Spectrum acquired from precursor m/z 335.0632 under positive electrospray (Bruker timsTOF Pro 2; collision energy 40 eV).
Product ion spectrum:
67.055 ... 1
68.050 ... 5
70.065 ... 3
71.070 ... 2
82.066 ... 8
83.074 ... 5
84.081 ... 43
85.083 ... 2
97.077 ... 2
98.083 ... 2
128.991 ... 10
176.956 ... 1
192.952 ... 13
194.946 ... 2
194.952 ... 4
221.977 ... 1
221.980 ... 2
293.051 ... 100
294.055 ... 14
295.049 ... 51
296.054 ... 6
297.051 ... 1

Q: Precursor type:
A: [M+H]+
Q: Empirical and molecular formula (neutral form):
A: C13H16ClFN2O3S
Q: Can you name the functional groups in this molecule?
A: amide; sulfonamide; benzene ring; pyrrolidine; aryl fluoride; aryl chloride
Q: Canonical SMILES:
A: CC(=O)N1CCC(CNS(=O)(=O)c2cc(F)cc(Cl)c2)C1
Q: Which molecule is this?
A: N-[(1-acetylpyrrolidin-3-yl)methyl]-3-chloro-5-fluorobenzene-1-sulfonamide
